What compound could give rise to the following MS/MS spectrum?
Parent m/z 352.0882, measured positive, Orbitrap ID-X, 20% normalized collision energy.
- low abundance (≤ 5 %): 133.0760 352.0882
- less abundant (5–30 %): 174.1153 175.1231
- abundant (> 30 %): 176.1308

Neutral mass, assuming [M+H]+: 352.0882 - 1.0073 = 351.0809 Da.
Formula: C16H18ClN3O2S, +0.3 ppm, RDBE 9 (one of 56 candidates at 5 ppm).
Which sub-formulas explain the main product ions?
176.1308 C11H16N2+, loss of C5H3ClNO2S
175.1231 C11H15N2+, loss of C5H4ClNO2S
174.1153 C11H14N2+, loss of C5H5ClNO2S
133.0760 C8H9N2+, loss of C8H10ClNO2S
We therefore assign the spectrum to CC1CN(C)c2ccccc2N(S(=O)(=O)c2cncc(Cl)c2)C1, a compound of formula C16H18ClN3O2S.
